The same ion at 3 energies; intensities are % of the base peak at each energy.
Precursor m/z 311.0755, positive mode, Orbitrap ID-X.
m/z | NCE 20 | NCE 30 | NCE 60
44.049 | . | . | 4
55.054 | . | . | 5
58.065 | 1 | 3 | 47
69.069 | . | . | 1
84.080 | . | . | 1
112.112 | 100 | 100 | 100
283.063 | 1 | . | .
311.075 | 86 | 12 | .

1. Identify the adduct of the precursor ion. [M+H]+
2. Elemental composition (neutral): C14H19BrN2O
3. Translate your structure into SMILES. O=C(CN1CCCCCC1)Nc1ccc(Br)cc1
